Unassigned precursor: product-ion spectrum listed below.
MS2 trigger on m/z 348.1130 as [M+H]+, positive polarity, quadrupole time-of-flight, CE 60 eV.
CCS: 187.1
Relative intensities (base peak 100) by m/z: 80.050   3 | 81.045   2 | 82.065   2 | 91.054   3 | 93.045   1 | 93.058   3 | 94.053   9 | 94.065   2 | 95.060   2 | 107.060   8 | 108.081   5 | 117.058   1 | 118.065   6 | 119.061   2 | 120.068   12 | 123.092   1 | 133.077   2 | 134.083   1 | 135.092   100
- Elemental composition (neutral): C15H17N5O3S
- Which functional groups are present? sulfonamide, benzene ring, imidazole
- Assigned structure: O=c1[nH]c2ccc(S(=O)(=O)NCc3cn4c(n3)CCCC4)cc2[nH]1
